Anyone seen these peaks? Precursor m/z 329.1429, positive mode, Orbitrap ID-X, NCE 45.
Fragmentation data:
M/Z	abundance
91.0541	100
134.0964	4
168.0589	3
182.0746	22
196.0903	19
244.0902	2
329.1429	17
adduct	[M+H]+
formula	C17H20N4OS
name	1-benzyl-4-[6-methyl-2-(methylsulfanyl)pyrimidin-4-yl]piperazin-2-one
smiles	C1CN(Cc2ccccc2)C(=O)CN1c1cc(C)nc(SC)n1
